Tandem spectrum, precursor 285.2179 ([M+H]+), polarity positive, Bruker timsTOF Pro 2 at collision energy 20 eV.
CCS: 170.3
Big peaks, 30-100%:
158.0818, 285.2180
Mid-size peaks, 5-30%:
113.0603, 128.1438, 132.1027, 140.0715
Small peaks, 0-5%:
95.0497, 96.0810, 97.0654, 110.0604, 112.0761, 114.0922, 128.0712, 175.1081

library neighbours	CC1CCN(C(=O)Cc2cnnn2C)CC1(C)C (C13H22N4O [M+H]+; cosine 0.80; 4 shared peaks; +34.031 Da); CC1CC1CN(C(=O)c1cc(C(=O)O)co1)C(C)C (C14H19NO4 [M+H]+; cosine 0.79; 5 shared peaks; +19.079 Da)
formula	C15H28N2O3
fragments	158.0818 C7H12NO3+, 140.0715 C7H10NO2+, 132.1027 C6H14NO2+, 128.1438 C8H18N+, 113.0603 C6H9O2+, 97.0654 C6H9O+, 96.0810 C6H10N+
groups	alcohol; urea; pyrrolidine
smiles	CC(C)CC1(CNC(=O)N2CC(CO)C(CO)C2)CC1
name	rac-(3R,4R)-3,4-bis(hydroxymethyl)-N-{[1-(2-methylpropyl)cyclopropyl]methyl}pyrrolidine-1-carboxamide
